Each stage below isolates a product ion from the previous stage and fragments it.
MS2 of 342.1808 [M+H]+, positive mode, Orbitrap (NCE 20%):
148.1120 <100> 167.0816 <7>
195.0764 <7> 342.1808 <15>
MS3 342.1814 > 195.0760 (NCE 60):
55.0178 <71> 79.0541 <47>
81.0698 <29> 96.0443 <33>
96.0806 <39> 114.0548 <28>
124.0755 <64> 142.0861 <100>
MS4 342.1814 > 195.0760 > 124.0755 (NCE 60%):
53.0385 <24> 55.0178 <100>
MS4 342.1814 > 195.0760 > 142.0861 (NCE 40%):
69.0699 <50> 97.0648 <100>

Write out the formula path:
C19H24N3O3+ -(C10H13N)-> C9H11N2O3+ -(C2HNO2)-> C7H10NO+
{"formula": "C19H23N3O3", "smiles": "Cc1cccc2c1CCN(C(=O)C1CCC3(CC1)NC(=O)NC3=O)C2"}
